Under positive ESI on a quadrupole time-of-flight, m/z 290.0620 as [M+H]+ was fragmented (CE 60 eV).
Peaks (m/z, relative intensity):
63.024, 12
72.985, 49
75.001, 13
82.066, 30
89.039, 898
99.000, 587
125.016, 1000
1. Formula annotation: C12H16ClNO3S
2. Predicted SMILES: Cc1ccc(S(=O)(=O)N2CCCC(O)C2)cc1Cl
